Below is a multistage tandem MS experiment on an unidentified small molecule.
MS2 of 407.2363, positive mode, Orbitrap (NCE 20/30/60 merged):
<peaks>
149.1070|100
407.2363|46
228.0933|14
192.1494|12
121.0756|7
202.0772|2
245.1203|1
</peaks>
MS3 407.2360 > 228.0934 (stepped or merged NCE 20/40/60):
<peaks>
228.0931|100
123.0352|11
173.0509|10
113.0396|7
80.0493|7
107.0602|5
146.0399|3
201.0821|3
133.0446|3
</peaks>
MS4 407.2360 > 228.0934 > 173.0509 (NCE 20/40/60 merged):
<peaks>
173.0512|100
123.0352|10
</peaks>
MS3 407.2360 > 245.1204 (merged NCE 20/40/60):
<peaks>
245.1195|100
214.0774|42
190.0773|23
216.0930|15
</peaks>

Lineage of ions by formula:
C23H28FN6+ -(C10H17N3)-> C13H11FN3+ -(C3H5N)-> C10H6FN2+
C23H28FN6+ -(C10H14N2)-> C13H14FN4+
ADDUCT: [M+H]+
FORMULA: C23H27FN6
SMILES: CN(Cc1c2c(nn1C)CCCC2)C1CN(c2ccc(-c3ccc(F)cc3)nn2)C1
